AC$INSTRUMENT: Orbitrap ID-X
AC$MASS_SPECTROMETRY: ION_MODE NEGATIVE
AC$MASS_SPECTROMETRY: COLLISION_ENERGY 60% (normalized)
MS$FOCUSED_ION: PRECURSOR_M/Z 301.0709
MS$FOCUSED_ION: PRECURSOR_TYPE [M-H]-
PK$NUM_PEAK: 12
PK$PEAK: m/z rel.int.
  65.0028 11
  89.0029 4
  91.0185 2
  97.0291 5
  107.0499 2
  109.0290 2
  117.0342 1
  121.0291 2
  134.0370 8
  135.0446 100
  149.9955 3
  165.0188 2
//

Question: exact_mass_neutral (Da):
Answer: 302.0790
Question: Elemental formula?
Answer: C16H14O6
Question: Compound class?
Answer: O-methylated flavonoids
Question: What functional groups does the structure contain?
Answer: ketone; phenol; methoxy; benzene ring
Question: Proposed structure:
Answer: COc1cc(O)c2c(c1)OC(c1cc(O)cc(O)c1)CC2=O
Question: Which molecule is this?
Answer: Blumeatin
Question: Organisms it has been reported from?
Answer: Vitex agnus-castus, Dodonaea viscosa
